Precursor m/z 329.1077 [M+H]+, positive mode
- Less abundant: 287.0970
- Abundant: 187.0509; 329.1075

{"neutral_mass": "328.0994", "candidate_formulas": "C9H16N10S2 (+1.0 ppm), C16H16N4O2S (+3.1 ppm), C18H14F2N2O2 (-5.8 ppm), C9H16F3N6O2P (-6.2 ppm), C16H13FN4O3 (+9.9 ppm); 72 CHNOPSFCl formulas within 10 ppm", "formula": "C16H16N4O2S", "fragments": "287.0970 C14H15N4OS+, 187.0509 C10H7N2O2+", "groups": "amide, benzene ring, thiazole", "smiles": "O=C(Nc1nc(CCC)cs1)c1ccccc1-c1nnc(C)o1", "instrument": "Bruker timsTOF Pro 2", "collision_energy": "20 eV", "ccs": "175.8"}
